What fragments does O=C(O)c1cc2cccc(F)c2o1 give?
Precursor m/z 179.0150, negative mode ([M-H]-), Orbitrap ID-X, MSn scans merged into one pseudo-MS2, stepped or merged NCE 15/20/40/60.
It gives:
- large, >30%: 135.0247
- medium, 5-30%: 65.0030 / 115.0187 / 41.0030 / 87.0238
- small, <5%: 89.0030
